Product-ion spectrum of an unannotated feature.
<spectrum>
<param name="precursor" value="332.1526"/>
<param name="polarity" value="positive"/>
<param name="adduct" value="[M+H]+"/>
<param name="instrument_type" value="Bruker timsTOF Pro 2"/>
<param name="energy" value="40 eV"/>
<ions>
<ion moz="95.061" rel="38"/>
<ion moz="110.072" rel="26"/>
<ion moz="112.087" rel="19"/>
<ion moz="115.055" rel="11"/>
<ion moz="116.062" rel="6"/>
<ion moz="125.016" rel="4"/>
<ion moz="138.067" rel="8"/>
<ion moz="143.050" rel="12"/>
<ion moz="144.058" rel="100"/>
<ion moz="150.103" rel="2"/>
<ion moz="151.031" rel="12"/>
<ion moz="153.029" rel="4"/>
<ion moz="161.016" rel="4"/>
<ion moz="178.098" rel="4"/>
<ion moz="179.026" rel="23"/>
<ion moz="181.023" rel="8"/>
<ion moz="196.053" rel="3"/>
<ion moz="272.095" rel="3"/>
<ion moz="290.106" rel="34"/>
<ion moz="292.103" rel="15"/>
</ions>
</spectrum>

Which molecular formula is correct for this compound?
C18H22ClN3O
Assigned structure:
Cc1nn(C(C)C)c(C)c1NC(=O)C1CC1c1ccc(Cl)cc1
Annotated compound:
2-(4-chlorophenyl)-N-[3,5-dimethyl-1-(propan-2-yl)-1H-pyrazol-4-yl]cyclopropane-1-carboxamide
